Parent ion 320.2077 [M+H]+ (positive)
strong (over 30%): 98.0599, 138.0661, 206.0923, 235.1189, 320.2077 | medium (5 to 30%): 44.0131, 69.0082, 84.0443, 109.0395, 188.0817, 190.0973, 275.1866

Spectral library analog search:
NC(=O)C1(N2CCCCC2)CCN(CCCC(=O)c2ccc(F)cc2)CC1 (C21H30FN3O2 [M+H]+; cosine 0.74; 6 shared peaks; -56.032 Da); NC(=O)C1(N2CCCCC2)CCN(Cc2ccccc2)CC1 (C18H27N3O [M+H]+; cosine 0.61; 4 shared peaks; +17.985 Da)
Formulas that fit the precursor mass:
C16H25N5O2 (-1.3 ppm), C11H26ClN9 (+1.4 ppm), C11H25F4N5O (+2.8 ppm), C15H29NO6 (+2.9 ppm), C13H26FN5O3 (-4.8 ppm); 6 CHNOPSFCl formulas within 5 ppm
State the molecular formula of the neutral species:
C16H25N5O2
Fragmentation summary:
275.1866 C15H23N4O+, 235.1189 C11H15N4O2+, 206.0923 C10H12N3O2+, 190.0973 C10H12N3O+, 138.0661 C6H8N3O+, 109.0395 C5H5N2O+, 98.0599 C5H8NO+, 44.0131 CH2NO+
Double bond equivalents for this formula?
7
Translate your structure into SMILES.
Cc1cc(=O)nc(N2CCC(C(N)=O)(N3CCCCC3)CC2)[nH]1
MS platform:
Orbitrap ID-X, MSn scans merged into one pseudo-MS2
CE:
merged NCE 20/30/40/60
